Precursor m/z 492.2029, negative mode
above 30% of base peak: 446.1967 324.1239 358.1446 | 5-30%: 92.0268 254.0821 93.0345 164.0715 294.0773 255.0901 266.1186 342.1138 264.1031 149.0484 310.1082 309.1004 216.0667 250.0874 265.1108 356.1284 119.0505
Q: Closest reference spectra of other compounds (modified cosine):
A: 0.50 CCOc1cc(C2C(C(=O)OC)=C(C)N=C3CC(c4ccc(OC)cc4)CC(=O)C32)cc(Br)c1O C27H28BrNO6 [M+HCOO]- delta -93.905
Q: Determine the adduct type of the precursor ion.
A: [M+HCOO]-
Q: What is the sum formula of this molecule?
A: C27H29NO5
Q: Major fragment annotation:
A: 446.1967 C27H28NO5-; 358.1446 C23H20NO3-; 324.1239 C19H18NO4-
Q: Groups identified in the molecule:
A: ester; ketone; methoxy; benzene ring
Q: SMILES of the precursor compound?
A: CCOc1ccc(C2C(C(=O)OC)=C(C)NC3=C2C(=O)CC(c2ccc(OC)cc2)C3)cc1
Q: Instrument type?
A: Orbitrap ID-X, MSn scans merged into one pseudo-MS2
Q: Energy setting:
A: NCE 20/30/40/60 merged
